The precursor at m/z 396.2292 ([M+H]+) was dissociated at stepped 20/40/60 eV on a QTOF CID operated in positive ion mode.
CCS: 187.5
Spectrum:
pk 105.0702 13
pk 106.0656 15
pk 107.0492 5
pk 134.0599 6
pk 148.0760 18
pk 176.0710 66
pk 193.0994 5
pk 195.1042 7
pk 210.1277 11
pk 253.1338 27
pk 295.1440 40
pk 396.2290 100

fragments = 295.1440 C18H19N2O2+, 253.1338 C16H17N2O+, 176.0710 C10H10NO2+
formula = C23H29N3O3
groups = amide, tertiary amine, benzene ring, morpholine
smiles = CC(=O)Nc1cc(C(=O)NCc2cccc(CN3CCOC(C)C3)c2)ccc1C
